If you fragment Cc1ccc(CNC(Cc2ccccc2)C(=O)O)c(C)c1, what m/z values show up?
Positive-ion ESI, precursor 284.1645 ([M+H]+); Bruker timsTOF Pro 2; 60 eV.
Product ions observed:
LARGE: 119.0868, 91.0549
MEDIUM: 117.0714, 115.0564, 104.0626, 103.0555, 77.0387
SMALL: 102.0479, 93.0690, 79.0541, 78.0480, 65.0405
CCS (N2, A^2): 165.2
